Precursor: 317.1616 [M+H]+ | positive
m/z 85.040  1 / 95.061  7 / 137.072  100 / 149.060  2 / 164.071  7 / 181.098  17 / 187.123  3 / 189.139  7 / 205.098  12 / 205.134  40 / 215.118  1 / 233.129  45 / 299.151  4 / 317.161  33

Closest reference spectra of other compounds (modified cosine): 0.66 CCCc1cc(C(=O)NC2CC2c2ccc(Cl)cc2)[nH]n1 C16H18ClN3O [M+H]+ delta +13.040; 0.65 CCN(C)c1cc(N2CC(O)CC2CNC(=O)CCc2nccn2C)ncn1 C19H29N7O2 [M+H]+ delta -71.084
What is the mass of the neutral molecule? 316.1535
What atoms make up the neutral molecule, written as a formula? C16H20N4O3
Which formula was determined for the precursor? C16H21N4O3+
Main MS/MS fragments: 233.129 C13H17N2O2+; 205.134 C12H17N2O+; 137.072 C7H9N2O+
Propose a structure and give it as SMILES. Cc1nc(C2(NC(=O)c3noc4c3CCCCC4)CCC2)no1
Which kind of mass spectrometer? Bruker timsTOF Pro 2
Energy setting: 20 eV
Collision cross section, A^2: 177.3
